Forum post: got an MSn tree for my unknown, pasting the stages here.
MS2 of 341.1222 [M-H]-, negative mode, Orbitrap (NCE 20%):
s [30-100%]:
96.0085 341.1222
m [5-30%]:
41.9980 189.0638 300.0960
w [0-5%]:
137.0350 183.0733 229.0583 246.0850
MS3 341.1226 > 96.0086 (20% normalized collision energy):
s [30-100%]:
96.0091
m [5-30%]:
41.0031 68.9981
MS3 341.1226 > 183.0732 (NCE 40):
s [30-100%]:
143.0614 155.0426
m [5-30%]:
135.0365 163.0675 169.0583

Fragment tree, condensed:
C15H16F3N4O2- -(C6H7FN2O2)-> C9H9F2N2-
- Anyone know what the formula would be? C15H17F3N4O2
- SMILES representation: Cc1cc(CNC(=O)Cn2nc(C(F)(F)F)c3c2CCCC3)on1
